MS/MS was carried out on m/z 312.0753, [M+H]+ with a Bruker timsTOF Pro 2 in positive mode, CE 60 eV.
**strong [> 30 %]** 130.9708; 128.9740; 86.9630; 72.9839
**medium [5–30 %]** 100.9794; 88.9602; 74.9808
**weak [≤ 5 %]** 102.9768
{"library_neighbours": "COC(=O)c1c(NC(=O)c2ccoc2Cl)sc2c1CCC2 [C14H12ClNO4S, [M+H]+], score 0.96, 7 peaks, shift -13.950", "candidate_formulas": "C9H15F2N5OS2 (-1.9 ppm), C13H14ClN3O4 (+2.4 ppm), C9H18ClF3NO3P (+4.9 ppm); 60 CHNOPSFCl formulas within 10 ppm", "formula": "C13H14ClN3O4", "fragments": "128.9740 C5H2ClO2+, 100.9794 C4H2ClO+, 72.9839 C3H2Cl+", "groups": "amide, imide, urea, piperazine, furan, aryl chloride", "smiles": "CCN1C(=O)C2CN(C(=O)c3ccoc3Cl)CCN2C1=O"}
